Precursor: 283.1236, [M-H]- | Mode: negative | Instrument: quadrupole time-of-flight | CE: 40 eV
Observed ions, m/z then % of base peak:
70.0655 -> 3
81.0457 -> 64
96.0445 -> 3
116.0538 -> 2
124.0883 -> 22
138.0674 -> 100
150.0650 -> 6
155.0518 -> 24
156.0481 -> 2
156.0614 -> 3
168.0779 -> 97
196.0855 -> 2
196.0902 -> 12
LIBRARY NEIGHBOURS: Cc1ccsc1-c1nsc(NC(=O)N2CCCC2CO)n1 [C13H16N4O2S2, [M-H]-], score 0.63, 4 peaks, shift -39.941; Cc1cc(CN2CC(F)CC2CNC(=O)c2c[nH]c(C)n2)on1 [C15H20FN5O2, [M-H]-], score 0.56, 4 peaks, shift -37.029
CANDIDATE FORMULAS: C12H20N4O2S (+0.6 ppm), C9H21FN4O3S (-3.4 ppm), C11H24O6S (+5.3 ppm), C14H21ClN2O2 (+6.1 ppm), C12H17FN4O3 (+8.5 ppm); 25 CHNOPSFCl formulas within 10 ppm
FORMULA: C12H20N4O2S
FRAGMENTS: 96.0445 C5H6NO-; 81.0457 C4H5N2-
RDBE: 5
SMILES: CC(C)Cc1nnc(NC(=O)N(C)C2CCOC2)s1
